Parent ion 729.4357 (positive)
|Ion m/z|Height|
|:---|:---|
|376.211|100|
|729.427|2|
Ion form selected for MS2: [2M+Na]+
Candidate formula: C20H27N5O
Which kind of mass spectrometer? Bruker timsTOF Pro 2
CE: 20 eV
CCS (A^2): 273.6
